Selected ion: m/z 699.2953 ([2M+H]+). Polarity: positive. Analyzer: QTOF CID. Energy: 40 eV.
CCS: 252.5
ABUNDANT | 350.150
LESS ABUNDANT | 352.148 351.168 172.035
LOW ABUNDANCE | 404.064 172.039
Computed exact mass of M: 349.1426
Give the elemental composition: C20H19N3O3
Main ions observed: 350.150 C20H20N3O3+
Functional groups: amide; benzene ring; pyridine; pyrrolidine
Suggested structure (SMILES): O=C(c1cccc2ccc(O)nc12)N1CCC(OCc2ccncc2)C1
